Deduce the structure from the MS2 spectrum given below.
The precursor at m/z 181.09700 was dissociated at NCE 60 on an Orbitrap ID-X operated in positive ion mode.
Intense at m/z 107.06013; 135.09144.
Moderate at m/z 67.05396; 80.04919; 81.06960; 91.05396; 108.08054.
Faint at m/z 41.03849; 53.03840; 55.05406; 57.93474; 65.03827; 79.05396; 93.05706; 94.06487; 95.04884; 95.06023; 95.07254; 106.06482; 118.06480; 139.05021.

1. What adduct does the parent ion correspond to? [M+H]+
2. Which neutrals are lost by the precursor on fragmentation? CH2O2 (formic acid (or H2O + CO)) to 135.09144; C3H6O2 (C3H6O2 (methyl acetate or propionic acid)) to 107.06013
3. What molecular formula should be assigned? C9H12N2O2
4. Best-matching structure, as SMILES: O=C(O)Cc1n[nH]c2c1CCCC2
5. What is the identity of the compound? 2-(4,5,6,7-tetrahydro-1H-indazol-3-yl)acetic acid
